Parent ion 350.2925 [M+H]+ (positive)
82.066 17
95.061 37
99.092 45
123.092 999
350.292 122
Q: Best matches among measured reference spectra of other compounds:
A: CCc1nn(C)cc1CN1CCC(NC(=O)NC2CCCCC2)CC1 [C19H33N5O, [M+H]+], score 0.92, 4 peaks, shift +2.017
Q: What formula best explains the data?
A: C19H35N5O
Q: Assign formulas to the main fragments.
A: 123.092 C7H11N2+; 99.092 C5H11N2+; 95.061 C5H7N2+
Q: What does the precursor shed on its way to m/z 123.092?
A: C12H25N3O
Q: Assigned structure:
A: CCc1nn(C)cc1CN1CCN(CC2CN(C(C)C)CCO2)CC1
Q: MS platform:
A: Bruker timsTOF Pro 2
Q: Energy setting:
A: 20/40/60 eV combined
Q: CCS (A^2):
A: 195.9
